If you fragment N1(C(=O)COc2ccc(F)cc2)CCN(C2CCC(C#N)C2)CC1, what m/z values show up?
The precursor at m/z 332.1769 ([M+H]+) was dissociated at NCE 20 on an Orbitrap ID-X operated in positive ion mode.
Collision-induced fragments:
Mass | int | ion
332.1768 | 999 | C18H23FN3O2+
289.1347 | 122 | C16H18FN2O2+
239.1190 | 23 | C12H16FN2O2+
222.0922 | 23 | C12H13FNO2+
208.0767 | 22 | C11H11FNO2+
196.0768 | 25 | C10H11FNO2+
192.1492 | 30 | C11H18N3+
180.1493 | 95 | C10H18N3+
178.1338 | 23 | C10H16N3+
137.1072 | 20 | C8H13N2+
136.0991 | 52 | C8H12N2+
